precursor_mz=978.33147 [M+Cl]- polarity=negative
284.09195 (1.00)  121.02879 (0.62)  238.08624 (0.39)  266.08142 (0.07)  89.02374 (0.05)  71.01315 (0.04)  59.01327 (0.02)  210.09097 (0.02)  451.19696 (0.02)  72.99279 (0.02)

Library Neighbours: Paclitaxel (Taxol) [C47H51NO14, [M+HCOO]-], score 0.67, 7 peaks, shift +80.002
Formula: C50H57NO17
Fragments: 284.09195 C16H14NO4-, 266.08142 C16H12NO3-, 89.02374 C3H5O3-, 71.01315 C3H3O2-
Diagnostic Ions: 59.01327 = acetate or sugar cross-ring ion
Class: Lipids and lipid-like molecules > Prenol lipids
Smiles: CC(=O)OC12COC1CC(OC1OCC(O)C(O)C1O)C1(C)C(=O)C(O)C3=C(C)C(OC(=O)C(O)C(NC(=O)c4ccccc4)c4ccccc4)CC(O)(C(OC(=O)c4ccccc4)C21)C3(C)C
Name: 10-Deacetyl-7-xylosyl Paclitaxel
Main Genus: Taxus
Instrument: Orbitrap ID-X
Collision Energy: NCE 30%
